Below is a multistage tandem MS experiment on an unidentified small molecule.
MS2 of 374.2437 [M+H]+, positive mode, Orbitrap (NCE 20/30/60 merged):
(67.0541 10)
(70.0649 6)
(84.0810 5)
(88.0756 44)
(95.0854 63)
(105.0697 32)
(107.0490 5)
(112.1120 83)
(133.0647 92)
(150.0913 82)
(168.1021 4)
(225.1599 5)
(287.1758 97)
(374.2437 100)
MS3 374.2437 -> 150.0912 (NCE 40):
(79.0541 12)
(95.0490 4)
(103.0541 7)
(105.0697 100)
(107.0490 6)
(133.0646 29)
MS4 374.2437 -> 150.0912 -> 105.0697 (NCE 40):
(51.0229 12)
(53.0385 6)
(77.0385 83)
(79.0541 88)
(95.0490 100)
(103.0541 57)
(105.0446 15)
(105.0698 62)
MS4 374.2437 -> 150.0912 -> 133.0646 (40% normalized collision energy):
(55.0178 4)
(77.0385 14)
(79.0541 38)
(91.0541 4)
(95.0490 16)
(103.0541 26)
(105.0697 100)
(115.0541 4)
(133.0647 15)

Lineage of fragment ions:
C21H32N3O3+ -(C12H20N2O2)-> C9H12NO+ -(CH3NO)-> C8H9+
C21H32N3O3+ -(C12H20N2O2)-> C9H12NO+ -(H3N)-> C9H9O+
1. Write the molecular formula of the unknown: C21H31N3O3
2. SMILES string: N(CC1(N2CCOCC2)CCCCC1)C(=O)NC1COc2ccccc2C1
